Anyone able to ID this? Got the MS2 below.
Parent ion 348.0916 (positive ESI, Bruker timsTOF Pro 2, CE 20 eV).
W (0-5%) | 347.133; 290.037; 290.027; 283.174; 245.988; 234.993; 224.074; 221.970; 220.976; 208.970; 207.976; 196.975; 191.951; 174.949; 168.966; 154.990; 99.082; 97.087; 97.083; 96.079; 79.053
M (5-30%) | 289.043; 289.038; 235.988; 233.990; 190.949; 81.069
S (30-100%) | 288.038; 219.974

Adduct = [M+H]+
Formula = C14H21NO5S2
Groups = carboxylic acid; sulfonamide; piperidine; thiophene
Smiles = CC(C)OC1CCN(S(=O)(=O)c2csc(C(=O)O)c2)C(C)C1
